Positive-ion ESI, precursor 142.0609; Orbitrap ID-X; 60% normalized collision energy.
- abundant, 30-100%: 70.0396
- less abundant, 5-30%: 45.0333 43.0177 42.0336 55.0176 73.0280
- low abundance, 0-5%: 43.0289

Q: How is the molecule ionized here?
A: [M+H]+
Q: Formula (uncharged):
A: C5H7N3O2
Q: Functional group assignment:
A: carboxylic acid
Q: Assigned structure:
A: O=C(O)CCn1ccnn1
